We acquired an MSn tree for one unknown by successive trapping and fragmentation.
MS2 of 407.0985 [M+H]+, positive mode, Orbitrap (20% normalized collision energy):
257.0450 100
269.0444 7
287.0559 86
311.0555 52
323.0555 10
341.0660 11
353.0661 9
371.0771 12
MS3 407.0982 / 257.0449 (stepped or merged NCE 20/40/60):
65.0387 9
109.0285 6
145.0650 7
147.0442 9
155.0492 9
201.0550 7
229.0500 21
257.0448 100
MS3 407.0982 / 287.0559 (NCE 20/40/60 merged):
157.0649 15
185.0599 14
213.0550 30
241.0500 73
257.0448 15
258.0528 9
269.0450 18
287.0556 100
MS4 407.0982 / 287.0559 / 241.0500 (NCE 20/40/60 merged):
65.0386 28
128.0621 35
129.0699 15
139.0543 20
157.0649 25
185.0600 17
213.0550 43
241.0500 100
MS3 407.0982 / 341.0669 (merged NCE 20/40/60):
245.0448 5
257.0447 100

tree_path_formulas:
C19H19O10+, minus C5H10O5 gives C14H9O5+
C19H19O10+, minus C4H8O4 gives C15H11O6+, minus CH2O2 gives C14H9O4+
C19H19O10+, minus CH6O3 gives C18H13O7+
- What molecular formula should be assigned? C19H18O10
- Annotation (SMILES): O=c1c2cc(O)ccc2oc2c(C3OC(CO)C(O)C(O)C3O)c(O)cc(O)c12
- Compound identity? Lancerin
- What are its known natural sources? Polygala tenuifolia, Polygala caudata and 2 more
